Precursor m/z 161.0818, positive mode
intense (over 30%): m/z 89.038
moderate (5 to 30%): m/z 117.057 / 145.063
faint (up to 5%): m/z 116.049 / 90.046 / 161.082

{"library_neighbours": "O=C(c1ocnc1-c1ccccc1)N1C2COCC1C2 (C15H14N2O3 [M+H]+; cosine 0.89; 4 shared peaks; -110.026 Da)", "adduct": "[M+H]+", "formula": "C8H8N4", "fragments": "145.063 C8H7N3+", "class": "Organoheterocyclic compounds > Diazanaphthalenes > Benzodiazines", "smiles": "NNc1nncc2ccccc12", "name": "hydralazine", "main_genus": "Achillea", "instrument": "Orbitrap ID-X", "collision_energy": "45% (normalized)"}
